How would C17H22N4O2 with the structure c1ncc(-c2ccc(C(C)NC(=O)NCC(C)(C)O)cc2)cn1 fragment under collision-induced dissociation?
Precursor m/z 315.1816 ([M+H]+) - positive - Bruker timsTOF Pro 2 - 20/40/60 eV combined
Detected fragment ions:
m/z = 72.0810, 90.0916, 103.0552, 115.0540, 115.0869, 127.0548, 128.0620, 129.0701, 130.0665, 143.0737, 154.0653, 155.0726, 156.0811, 168.0684, 181.0761, 183.0920, 226.0990, 297.1719
Relative = 704, 125, 22, 57, 441, 168, 407, 510, 21, 24, 47, 23, 285, 243, 55, 999, 72, 420
annotation = C4H10N+, C4H12NO+, C8H7+, -, C5H11N2O+, -, -, -, C9H8N+, -, C11H8N+, -, -, C11H8N2+, C12H9N2+, C12H11N2+, C13H12N3O+, C17H21N4O+
Collision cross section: 180.9
